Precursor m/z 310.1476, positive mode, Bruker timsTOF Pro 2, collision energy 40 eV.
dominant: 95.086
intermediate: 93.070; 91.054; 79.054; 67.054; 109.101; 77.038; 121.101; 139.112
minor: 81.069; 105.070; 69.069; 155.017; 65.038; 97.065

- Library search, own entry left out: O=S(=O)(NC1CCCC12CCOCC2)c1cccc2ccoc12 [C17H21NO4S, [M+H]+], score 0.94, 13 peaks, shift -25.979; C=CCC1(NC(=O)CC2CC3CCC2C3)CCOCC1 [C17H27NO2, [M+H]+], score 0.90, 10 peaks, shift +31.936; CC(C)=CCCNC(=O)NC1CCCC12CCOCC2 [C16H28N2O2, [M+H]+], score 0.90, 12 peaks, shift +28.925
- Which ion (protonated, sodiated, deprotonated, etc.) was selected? [M+H]+
- Which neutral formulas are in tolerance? C9H23N7OS2 (-0.7 ppm), C16H23NO3S (+1.5 ppm), C13H24FNO4S (-2.2 ppm), C17H16FN5 (+4.4 ppm), C12H25ClN3O2P (+9.8 ppm); 26 CHNOPSFCl formulas within 10 ppm
- Formula: C16H23NO3S
- Please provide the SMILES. Cc1cccc(S(=O)(=O)NC2CCCC23CCOCC3)c1
